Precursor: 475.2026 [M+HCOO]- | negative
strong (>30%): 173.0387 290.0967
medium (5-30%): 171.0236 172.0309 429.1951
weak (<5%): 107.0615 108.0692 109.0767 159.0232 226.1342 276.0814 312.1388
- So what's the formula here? C22H30N4O3S
- What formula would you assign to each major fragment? 429.1951 C22H29N4O3S-; 290.0967 C14H16N3O2S-; 173.0387 C6H9N2O2S-; 172.0309 C6H8N2O2S-; 171.0236 C6H7N2O2S-
- Putative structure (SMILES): Cc1nn(CC(=O)NC2CCCCC2C)c(C)c1S(=O)(=O)N1CCc2ccccc21
- Instrument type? Bruker timsTOF Pro 2
- CE: 40 eV
- Collision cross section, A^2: 210.1
